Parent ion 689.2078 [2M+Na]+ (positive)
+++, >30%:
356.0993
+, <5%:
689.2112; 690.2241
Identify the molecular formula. C17H14F3N3O. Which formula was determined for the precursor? C34H28F6N6NaO2+. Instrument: Bruker timsTOF Pro 2. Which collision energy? 20 eV. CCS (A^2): 246.6.
